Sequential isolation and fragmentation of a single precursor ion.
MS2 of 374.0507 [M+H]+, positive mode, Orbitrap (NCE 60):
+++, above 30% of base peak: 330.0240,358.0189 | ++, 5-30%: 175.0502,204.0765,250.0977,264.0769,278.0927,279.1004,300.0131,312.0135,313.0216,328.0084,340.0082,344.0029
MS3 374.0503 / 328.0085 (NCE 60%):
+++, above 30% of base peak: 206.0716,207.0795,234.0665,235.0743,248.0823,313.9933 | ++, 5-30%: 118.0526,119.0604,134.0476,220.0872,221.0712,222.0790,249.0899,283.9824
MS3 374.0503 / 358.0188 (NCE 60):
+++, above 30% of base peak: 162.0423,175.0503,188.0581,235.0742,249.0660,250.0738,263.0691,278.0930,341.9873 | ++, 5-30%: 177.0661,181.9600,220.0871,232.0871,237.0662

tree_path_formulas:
C17H17BrN3O2+, minus C2H6O gives C15H11BrN3O+
C17H17BrN3O2+, minus CH4 gives C16H13BrN3O2+
- Which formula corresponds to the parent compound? C17H16BrN3O2
- Structure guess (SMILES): COc1cc2ncnc(N(C)c3cccc(Br)c3)c2cc1OC
- Any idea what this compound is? EBE-A22
